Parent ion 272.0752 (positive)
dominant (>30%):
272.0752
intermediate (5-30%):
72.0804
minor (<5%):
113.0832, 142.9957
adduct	[M+H]+
neutral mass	271.0678
candidate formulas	C12H14FNO3S (+0.3 ppm), C8H13N7S2 (+2.0 ppm), C6H15FN5O2PS (+4.1 ppm), C11H13NO7 (-4.7 ppm); 15 CHNOPSFCl formulas within 5 ppm
formula	C12H14FNO3S
fragments	142.9957 C6H4FOS+; 113.0832 C6H11NO+; 72.0804 C4H10N+
smiles	C(=O)(CS(=O)(=O)c1ccc(F)cc1)N1CCCC1
instrument	Orbitrap ID-X
collision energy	15% (normalized)
